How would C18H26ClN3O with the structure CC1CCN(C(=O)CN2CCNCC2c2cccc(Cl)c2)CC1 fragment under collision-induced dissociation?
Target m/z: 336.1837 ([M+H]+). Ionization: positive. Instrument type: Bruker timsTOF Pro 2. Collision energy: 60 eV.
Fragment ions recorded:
84.069 31 = C4H8N2+
103.055 36 = C8H7+
112.112 29 = C7H14N+
115.055 45 = C9H7+
116.062 61 = C9H8+
125.016 50 = C7H6Cl+
127.054 39 = C10H7+
128.062 62 = C10H8+
130.065 100 = C9H8N+
131.073 50 = C9H9N+
139.031 31 = C8H8Cl+
143.073 34 = C10H9N+
144.081 55 = C10H10N+
145.089 53 = C10H11N+
166.042 25 = C9H9ClN+
180.058 49 = C10H11ClN+
CCS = 178.0
